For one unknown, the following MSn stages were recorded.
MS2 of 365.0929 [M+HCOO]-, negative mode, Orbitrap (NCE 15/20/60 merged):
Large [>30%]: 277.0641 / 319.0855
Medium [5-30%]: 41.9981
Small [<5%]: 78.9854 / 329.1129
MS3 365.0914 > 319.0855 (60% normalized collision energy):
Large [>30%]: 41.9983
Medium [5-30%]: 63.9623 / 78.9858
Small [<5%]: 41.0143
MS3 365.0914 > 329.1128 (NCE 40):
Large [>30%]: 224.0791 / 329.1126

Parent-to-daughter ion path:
C15H17N4O5S- -(CH2O2)-> C14H15N4O3S-
{"formula": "C14H16N4O3S", "smiles": "Cc1cc(-n2cccc2)c(S(C)(=O)=O)cc1C(=O)N=C(N)N", "name": "Eniporide"}
